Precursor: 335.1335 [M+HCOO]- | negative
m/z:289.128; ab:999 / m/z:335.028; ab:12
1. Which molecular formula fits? C12H17F3N4O
2. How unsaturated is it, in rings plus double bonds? 5
3. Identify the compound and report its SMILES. Cc1ncc(C(=O)NC2CCN(CC(F)(F)F)CC2)[nH]1
4. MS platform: Orbitrap ID-X
5. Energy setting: NCE 15
